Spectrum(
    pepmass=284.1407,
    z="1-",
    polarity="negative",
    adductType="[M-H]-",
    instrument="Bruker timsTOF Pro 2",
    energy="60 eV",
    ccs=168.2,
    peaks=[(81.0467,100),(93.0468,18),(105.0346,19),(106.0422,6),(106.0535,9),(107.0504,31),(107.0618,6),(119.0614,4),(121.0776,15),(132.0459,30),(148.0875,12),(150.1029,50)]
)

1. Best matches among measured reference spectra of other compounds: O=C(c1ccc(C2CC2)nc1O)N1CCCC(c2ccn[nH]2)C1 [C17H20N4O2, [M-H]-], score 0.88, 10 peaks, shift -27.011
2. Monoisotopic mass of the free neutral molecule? 285.1477
3. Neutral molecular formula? C16H19N3O2
4. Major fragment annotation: 150.1029 C8H12N3-; 132.0459 C8H6NO-; 107.0504 C7H7O-; 105.0346 C7H5O-; 81.0467 C4H5N2-
5. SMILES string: Cc1ccc(C(=O)N2CCCC(c3ccn[nH]3)C2)c(O)c1
